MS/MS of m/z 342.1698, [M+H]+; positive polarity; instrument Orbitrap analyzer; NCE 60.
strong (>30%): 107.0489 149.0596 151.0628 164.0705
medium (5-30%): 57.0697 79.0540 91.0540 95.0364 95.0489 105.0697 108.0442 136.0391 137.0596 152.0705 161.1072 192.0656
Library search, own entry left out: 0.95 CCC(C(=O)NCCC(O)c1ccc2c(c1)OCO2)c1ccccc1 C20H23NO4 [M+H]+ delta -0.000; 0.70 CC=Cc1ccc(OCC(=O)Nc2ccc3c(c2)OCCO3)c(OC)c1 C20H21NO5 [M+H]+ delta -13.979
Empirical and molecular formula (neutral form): C20H23NO4
What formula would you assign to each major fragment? 164.0705 C9H10NO2+; 151.0628 C8H9NO2+; 107.0489 C7H7O+; 95.0364 C5H5NO+; 91.0540 C7H7+
Output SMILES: c1(C(C)CC)ccc(OCC(=O)Nc2ccc3c(c2)OCCO3)cc1
